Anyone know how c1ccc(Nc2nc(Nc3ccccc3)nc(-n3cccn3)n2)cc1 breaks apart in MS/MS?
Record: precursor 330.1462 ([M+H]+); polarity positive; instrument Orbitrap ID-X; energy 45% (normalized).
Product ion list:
69.045,55 C3H5N2+|119.060,44|144.055,94|162.066,6|170.071,11|220.087,39|245.082,2 C15H9N4+|262.109,100 C15H12N5+|330.146,29 C18H16N7+
